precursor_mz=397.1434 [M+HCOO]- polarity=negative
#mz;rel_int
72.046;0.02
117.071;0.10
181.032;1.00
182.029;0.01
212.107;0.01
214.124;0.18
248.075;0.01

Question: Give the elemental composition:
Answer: C17H24N2O4S
Question: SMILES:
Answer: CNC(=O)CC1(O)CCCN(S(=O)(=O)c2ccc(C3CC3)cc2)C1
Question: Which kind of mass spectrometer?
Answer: Bruker timsTOF Pro 2
Question: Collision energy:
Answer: 40 eV
Question: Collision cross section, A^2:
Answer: 188.2
